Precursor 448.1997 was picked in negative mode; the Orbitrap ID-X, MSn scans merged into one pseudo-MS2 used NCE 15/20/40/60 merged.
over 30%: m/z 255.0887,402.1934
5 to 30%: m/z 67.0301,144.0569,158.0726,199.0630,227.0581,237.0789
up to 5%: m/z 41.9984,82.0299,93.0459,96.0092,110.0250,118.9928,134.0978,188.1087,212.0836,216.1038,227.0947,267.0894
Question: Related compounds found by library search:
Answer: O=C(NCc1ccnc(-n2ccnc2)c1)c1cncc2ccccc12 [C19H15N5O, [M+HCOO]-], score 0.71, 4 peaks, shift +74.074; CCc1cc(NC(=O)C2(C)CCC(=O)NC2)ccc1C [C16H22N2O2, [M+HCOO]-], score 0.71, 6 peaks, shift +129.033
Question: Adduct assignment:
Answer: [M+HCOO]-
Question: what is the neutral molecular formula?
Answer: C23H25N5O2
Question: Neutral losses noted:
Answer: CH2O2 (formic acid from the adduct) to 402.1934
Question: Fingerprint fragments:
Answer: 41.9984 = cyanate
Question: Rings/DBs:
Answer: 14
Question: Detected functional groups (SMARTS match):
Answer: amide, lactam, benzene ring, pyridine, imidazole
Question: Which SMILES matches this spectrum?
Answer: c1(-n2ccnc2)cc(CNC(=O)C2CC(=O)N(c3c(C)cc(C)cc3C)C2)ccn1
